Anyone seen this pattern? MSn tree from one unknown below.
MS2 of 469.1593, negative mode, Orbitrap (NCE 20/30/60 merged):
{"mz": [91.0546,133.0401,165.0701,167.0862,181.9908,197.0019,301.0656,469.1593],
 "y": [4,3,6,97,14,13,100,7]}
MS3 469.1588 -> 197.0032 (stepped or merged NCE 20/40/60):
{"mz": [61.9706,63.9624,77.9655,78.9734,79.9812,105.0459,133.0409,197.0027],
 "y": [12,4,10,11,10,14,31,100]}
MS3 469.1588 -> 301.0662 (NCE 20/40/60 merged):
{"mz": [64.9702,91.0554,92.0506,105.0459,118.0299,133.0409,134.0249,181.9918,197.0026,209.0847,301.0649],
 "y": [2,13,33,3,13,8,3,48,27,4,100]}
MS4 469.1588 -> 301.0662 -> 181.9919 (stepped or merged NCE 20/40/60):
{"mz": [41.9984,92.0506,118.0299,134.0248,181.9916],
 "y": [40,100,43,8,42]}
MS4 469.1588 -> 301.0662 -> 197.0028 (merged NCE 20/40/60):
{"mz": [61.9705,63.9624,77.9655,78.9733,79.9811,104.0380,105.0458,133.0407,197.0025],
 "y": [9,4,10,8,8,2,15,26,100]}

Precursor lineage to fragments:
C28H25N2O3S- -(C21H20)-> C7H5N2O3S-
Question: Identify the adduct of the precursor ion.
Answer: [M-H]-
Question: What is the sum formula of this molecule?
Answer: C28H26N2O3S
Question: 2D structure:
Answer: O=C(Nc1ccc(S(=O)(=O)NCCc2ccccc2)cc1)C(c1ccccc1)c1ccccc1
